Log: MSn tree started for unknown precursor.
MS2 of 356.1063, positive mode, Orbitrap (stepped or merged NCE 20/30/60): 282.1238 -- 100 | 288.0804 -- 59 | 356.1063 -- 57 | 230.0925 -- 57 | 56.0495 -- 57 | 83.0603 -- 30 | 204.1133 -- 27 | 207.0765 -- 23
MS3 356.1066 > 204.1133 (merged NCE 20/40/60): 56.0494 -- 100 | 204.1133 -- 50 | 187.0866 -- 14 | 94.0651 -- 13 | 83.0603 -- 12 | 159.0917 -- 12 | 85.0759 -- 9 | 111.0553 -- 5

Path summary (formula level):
C18H18N3O3S+ -(C7H4O2S)-> C11H14N3O+
Q: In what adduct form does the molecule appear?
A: [M+H]+
Q: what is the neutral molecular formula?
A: C18H17N3O3S
Q: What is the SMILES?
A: Cc1c(N2C(=O)CSC2c2ccco2)c(=O)n(-c2ccccc2)n1C
